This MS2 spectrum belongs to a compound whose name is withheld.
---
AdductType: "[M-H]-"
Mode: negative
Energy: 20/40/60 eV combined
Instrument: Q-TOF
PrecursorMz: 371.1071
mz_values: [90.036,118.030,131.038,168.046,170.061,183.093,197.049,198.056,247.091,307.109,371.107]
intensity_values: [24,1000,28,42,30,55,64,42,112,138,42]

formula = C19H20N2O4S
groups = amide; nitrile; benzene ring; furan
smiles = CS(=O)C1(CNC(=O)c2ccc(COc3ccccc3C#N)o2)CCC1
